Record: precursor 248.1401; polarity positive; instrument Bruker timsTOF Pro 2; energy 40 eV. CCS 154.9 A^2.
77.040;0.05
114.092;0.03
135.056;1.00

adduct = [M+H]+
neutral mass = 247.1321
formula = C13H17N3O2
precursor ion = C13H18N3O2+
groups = amide; morpholine; pyrazole
smiles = O=C(c1n[nH]c2c1CCC2)N1CCOCC12CC2
